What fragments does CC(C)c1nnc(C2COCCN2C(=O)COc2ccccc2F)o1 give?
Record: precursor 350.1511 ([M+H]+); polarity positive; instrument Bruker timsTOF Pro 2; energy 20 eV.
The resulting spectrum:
mz	Abund (%)	label
86.0608	3	C4H8NO+
113.0713	3	C5H9N2O+
125.0403	16	C7H6FO+
127.0634	4	C6H9NO2+
198.1246	2
210.0932	2	C11H13FNO2+
237.1038	100
238.0879	48	C12H13FNO3+
265.0992	5
350.1518	42	C17H21FN3O4+
CCS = 176.7
